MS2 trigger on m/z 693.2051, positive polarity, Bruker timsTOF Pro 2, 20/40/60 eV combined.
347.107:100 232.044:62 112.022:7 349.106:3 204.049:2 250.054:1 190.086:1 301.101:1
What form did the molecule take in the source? [2M+H]+
Exact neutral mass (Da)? 346.0987
Formula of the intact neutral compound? C17H18N2O4S
Best-matching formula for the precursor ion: C34H37N4O8S2+
What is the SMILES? O=C(c1cccc(OCc2csc(C)n2)c1)N1CCCC1C(=O)O
